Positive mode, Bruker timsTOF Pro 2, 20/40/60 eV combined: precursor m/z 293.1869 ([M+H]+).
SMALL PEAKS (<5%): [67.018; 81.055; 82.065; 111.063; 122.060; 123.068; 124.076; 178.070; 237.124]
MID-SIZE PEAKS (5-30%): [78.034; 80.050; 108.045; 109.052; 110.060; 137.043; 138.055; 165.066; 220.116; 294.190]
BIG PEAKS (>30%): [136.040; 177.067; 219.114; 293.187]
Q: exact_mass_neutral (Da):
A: 292.1787
Q: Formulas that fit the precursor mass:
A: C9H24N8OS (+0.8 ppm), C16H24N2O3 (+3.2 ppm), C10H25N6O2P (+6.7 ppm), C16H27ClF2 (+9.2 ppm); 14 CHNOPSFCl formulas within 10 ppm
Q: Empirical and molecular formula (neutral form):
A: C16H24N2O3
Q: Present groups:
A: amide; pyridine; piperidine
Q: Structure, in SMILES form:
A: CC(C)COC1CCN(C(=O)c2ccn(C)c(=O)c2)CC1
Q: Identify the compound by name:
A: 1-methyl-4-[4-(2-methylpropoxy)piperidine-1-carbonyl]-1,2-dihydropyridin-2-one
